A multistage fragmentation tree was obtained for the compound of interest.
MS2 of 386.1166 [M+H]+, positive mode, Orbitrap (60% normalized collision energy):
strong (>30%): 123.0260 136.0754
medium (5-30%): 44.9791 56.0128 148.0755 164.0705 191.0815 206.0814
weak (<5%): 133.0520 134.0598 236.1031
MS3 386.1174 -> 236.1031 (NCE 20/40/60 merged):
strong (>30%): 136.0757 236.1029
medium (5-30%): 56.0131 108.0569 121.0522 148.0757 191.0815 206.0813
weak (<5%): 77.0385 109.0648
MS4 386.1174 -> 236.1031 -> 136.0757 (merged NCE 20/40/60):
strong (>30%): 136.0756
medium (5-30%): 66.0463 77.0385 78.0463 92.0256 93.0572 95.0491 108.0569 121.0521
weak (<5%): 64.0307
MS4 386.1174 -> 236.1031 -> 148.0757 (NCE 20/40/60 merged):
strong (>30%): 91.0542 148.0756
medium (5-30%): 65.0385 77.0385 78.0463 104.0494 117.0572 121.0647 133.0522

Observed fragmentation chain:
C19H20N3O4S+ -(C8H6OS)-> C11H14N3O3+ -(C3H4N2O2)-> C8H10NO+
C19H20N3O4S+ -(C8H6OS)-> C11H14N3O3+ -(C2H4N2O2)-> C9H10NO+
Neutral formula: C19H19N3O4S
Elucidated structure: COc1cccc(N2CC(=O)N(NC(=O)CSc3ccccc3)CC2=O)c1
Give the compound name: N-[4-(3-methoxyphenyl)-2,5-dioxo-1-piperazinyl]-2-(phenylsulfanyl)acetamide
